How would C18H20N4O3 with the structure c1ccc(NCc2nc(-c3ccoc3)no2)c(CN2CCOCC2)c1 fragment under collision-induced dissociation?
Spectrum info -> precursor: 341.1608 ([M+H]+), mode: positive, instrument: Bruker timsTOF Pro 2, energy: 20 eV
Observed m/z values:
226.099 100 C13H12N3O+
254.093 99 C14H12N3O2+
118.066 14 C8H8N+
198.104 10 C12H12N3+
197.072 8
341.161 3 C18H21N4O3+
184.077 3
208.088 2 C13H10N3+
